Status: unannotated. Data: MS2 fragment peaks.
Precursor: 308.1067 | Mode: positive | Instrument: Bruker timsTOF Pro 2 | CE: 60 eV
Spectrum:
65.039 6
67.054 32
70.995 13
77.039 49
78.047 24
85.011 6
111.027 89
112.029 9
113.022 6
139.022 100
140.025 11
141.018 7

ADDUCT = [M+H]+
NEUTRAL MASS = 307.0991
PRECURSOR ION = C14H18N3O3S+
FRAGMENTS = 139.022 C7H7OS+, 111.027 C6H7S+
FORMULA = C14H17N3O3S
SMILES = Cc1noc(C2CC(O)CN2C(=O)c2cc(C)sc2C)n1
